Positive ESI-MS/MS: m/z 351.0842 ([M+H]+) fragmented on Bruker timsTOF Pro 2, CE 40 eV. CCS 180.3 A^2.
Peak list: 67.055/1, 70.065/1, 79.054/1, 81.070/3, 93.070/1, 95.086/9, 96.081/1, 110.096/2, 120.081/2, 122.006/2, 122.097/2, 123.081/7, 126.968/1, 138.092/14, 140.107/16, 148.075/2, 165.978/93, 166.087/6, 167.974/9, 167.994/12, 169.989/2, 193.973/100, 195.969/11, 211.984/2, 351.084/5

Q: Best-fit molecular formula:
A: C16H18N2O3S2
Q: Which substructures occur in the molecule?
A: carboxylic acid; amide; piperidine; thiophene; thiazole
Q: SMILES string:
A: O=C(O)CCC1CCCCN1C(=O)c1cnc(-c2cccs2)s1
